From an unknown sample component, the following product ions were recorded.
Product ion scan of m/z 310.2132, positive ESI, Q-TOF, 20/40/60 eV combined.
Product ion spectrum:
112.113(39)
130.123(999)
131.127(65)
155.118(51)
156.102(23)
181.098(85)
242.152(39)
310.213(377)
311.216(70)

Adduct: [M+H]+
Formula: C16H27N3O3
Smiles: C1COC(C)(CC)CN1C(=O)NCCCc1c(C)noc1C
